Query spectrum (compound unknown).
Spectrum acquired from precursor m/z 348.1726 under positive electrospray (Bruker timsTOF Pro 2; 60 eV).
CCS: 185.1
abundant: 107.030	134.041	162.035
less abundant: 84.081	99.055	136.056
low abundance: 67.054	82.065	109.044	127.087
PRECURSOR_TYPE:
[M+H]+
Give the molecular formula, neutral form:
C18H22FN3O3
Can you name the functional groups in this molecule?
amide; carbamate; benzene ring; indole; piperidine; aryl fluoride
Please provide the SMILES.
CC(C)OC(=O)N1CCC(NC(=O)c2cc3c(F)cccc3[nH]2)CC1
